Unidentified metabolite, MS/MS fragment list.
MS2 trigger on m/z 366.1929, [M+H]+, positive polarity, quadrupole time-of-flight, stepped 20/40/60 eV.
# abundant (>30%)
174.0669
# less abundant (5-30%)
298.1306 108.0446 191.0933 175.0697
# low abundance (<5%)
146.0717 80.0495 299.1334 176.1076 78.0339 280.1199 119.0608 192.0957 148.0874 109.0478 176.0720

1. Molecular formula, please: C20H23N5O2
2. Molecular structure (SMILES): Cc1cc(C)n2ncc(C(=O)NCc3cccnc3OC3CCCC3)c2n1
